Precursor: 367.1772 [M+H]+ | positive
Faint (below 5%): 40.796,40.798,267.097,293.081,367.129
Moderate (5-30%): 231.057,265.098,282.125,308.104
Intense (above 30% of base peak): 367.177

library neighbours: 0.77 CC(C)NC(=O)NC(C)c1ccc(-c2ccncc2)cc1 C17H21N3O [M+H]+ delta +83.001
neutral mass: 366.1692
candidate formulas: C20H22N4O3 (+2.0 ppm), C20H30O2S2 (+3.3 ppm), C15H23ClN8O (+4.3 ppm); 35 CHNOPSFCl formulas within 5 ppm
formula: C20H22N4O3
groups: aniline nitrogen; urea; benzene ring
smiles: CCCNC(=O)N1N=C(c2ccc(N)cc2)c2cc3c(cc2C1C)OCO3
instrument: Orbitrap ID-X
collision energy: NCE 20%
